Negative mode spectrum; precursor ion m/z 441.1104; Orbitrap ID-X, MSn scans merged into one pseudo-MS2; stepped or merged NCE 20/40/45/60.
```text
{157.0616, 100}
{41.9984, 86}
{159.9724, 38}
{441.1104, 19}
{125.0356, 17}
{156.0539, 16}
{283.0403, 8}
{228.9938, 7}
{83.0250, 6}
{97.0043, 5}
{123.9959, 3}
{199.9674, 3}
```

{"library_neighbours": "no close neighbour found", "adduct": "[M-H]-", "formula": "C19H24Cl2N4O4", "precursor_ion": "C19H23Cl2N4O4-", "diagnostic_ions": "41.9984 = cyanate", "smiles": "N(C(=O)CN1CCC(N2CC(=O)N(CCOC)C2=O)CC1)c1ccc(Cl)c(Cl)c1"}
